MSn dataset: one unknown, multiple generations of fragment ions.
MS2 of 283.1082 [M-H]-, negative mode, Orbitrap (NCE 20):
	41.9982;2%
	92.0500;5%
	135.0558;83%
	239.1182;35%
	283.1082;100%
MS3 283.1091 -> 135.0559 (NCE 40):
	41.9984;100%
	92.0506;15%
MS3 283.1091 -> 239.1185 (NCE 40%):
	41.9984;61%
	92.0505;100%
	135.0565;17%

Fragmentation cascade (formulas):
C16H15N2O3- -(C9H8O2)-> C7H7N2O-
C16H15N2O3- -(CO2)-> C15H15N2O-
- Elemental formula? C16H16N2O3
- In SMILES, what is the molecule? Cc1cccc(C(=O)NCCc2ccc(C(=O)O)cc2)n1
